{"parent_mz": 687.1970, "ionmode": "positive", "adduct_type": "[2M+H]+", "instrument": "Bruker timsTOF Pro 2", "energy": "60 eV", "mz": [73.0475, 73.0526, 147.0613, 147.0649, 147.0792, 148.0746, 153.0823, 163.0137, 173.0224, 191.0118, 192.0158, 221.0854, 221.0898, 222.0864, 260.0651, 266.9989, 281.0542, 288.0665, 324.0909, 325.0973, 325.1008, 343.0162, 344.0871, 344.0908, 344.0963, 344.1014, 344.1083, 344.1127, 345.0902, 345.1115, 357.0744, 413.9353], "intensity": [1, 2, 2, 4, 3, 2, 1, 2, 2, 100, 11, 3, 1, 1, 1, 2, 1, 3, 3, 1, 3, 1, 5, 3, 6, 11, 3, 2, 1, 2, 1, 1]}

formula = C15H13F4N3O2
fragments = 344.1014 C15H14F4N3O2+, 191.0118 C8H3F4O+
smiles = Cc1noc(C2CCN(C(=O)c3cccc(C(F)(F)F)c3F)C2)n1
